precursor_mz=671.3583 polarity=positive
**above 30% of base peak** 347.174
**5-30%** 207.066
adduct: [2M+Na]+
neutral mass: 324.1838
formula: C20H24N2O2
fragments: 347.174 C20H24N2NaO2+
instrument: Bruker timsTOF Pro 2
collision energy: stepped 20/40/60 eV
ccs: 273.4
